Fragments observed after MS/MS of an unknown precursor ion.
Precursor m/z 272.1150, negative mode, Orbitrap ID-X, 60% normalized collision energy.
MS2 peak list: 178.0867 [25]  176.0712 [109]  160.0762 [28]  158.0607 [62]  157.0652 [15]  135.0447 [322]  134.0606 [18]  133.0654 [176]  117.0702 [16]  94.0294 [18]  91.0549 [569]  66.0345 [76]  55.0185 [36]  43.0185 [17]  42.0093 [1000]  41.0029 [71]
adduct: [M-H]-
formula: C13H15N5O2
smiles: O=C(c1ccc(C)cc1)N1CCOC(c2nn[nH]n2)C1
